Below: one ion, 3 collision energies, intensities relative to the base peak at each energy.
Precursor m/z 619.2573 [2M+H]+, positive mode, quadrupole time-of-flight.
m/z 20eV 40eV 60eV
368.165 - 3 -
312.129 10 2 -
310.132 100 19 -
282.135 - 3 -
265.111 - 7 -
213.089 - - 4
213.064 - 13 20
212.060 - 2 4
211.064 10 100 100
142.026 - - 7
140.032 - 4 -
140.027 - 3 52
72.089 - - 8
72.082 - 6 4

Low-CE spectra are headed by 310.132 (C15H21ClN3O2+); high-CE spectra are headed by 211.064 (C10H12ClN2O+).
Fragmentation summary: 310.132 C15H21ClN3O2+, 211.064 C10H12ClN2O+, 140.027 C7H7ClN+. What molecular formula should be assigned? C15H20ClN3O2. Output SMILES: N(C(=O)C(N)C(C)C)C1CCN(c2ccccc2Cl)C1=O.
